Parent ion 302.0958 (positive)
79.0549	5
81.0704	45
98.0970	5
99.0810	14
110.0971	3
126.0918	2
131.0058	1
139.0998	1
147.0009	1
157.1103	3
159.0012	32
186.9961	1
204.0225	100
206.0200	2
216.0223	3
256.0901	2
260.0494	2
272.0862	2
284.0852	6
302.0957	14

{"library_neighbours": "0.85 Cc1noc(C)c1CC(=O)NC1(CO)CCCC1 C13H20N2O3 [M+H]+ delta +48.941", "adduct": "[M+H]+", "candidate_formulas": "C14H17ClFNO3 (+1.4 ppm), C12H19ClF3NS (+2.1 ppm), C17H16ClNO2 (+5.2 ppm), C20H12FNO (-5.9 ppm), C11H15N3O7 (-8.2 ppm); 44 CHNOPSFCl formulas within 10 ppm", "formula": "C14H17ClFNO3", "fragments": "284.0852 C14H16ClFNO2+; 204.0225 C8H8ClFNO2+; 159.0012 C7H5ClFO+; 99.0810 C6H11O+; 81.0704 C6H9+", "smiles": "CC(CO)(NC(=O)COc1ccc(Cl)c(F)c1)C1CC1", "instrument": "Bruker timsTOF Pro 2", "collision_energy": "20 eV", "ccs": "170.8"}
